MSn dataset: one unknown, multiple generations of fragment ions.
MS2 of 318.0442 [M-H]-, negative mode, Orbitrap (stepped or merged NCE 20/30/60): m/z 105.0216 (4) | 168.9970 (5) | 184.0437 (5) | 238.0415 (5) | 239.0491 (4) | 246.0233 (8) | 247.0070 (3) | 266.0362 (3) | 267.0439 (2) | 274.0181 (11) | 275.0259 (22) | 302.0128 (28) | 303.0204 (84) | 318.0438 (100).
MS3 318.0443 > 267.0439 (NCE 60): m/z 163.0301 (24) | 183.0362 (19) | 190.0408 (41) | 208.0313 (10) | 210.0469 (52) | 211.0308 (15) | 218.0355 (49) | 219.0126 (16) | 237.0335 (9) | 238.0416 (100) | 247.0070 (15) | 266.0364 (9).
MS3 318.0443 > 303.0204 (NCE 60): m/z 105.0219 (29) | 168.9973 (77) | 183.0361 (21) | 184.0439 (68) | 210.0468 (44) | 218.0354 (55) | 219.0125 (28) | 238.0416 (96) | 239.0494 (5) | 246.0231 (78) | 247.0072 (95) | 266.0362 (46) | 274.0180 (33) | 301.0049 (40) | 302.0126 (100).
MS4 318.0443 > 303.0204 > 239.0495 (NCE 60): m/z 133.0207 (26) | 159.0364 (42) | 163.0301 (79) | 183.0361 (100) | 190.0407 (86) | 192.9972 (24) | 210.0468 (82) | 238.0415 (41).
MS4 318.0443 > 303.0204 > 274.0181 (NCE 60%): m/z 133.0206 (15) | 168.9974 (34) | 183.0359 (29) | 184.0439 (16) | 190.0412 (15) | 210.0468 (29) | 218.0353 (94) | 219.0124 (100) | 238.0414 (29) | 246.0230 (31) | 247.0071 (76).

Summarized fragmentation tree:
C15H10ClFN3O2- -(CH4Cl)-> C14H6FN3O2-
C15H10ClFN3O2- -(CH3)-> C14H7ClFN3O2- -(CHClO)-> C13H6FN3O-
C15H10ClFN3O2- -(CH3)-> C14H7ClFN3O2- -(CHO)-> C13H6ClFN3O-
formula: C15H11ClFN3O2
smiles: COc1cc2ncnc(Nc3ccc(F)c(Cl)c3)c2cc1O
